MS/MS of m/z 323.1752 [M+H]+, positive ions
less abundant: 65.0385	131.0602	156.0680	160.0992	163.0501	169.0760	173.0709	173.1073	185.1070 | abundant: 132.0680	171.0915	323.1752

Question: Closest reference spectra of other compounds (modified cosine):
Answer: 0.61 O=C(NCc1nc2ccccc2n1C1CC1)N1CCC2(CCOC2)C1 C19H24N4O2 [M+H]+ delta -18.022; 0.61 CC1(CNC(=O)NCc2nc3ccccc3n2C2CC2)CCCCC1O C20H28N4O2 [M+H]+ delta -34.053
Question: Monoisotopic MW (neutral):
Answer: 322.1681
Question: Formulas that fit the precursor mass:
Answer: C10H20F2N8O2 (+0.6 ppm), C20H22N2O2 (-0.6 ppm), C15H23ClN6 (+2.0 ppm), C17H23FN2O3 (-4.2 ppm); 14 CHNOPSFCl formulas within 5 ppm
Question: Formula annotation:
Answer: C20H22N2O2
Question: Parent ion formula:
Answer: C20H23N2O2+
Question: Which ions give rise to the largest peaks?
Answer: 171.0915 C11H11N2+, 132.0680 C8H8N2+, 131.0602 C8H7N2+
Question: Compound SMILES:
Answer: Cc1ccccc1OCCn1c(C2CCCO2)nc2ccccc21
Question: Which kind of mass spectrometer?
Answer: Orbitrap ID-X, MSn scans merged into one pseudo-MS2
Question: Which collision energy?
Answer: NCE 15/20/40/45/60 merged
